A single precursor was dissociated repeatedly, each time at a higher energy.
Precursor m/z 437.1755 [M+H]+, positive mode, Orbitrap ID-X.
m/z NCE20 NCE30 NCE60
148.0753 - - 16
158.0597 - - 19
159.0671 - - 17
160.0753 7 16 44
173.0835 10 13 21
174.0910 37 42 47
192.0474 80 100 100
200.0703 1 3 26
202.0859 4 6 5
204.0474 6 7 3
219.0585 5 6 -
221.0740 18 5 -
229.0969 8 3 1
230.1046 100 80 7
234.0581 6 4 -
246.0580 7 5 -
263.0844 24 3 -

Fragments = 263.0844 C13H15N2O2S+; 221.0740 C11H13N2OS+; 200.0703 C12H10NO2+; 174.0910 C11H12NO+; 173.0835 C11H11NO+; 160.0753 C10H10NO+; 158.0597 C10H8NO+; 148.0753 C9H10NO+
Formula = C22H24N6O2S
Smiles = CCc1ccccc1-n1nnnc1SCC(=O)NCCc1c[nH]c2cc(OC)ccc12
